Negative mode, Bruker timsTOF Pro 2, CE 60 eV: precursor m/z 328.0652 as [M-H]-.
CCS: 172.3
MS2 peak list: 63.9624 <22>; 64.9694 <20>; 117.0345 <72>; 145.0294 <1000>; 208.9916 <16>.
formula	C17H15NO4S
smiles	CC(NS(=O)(=O)c1ccc2oc(=O)ccc2c1)c1ccccc1
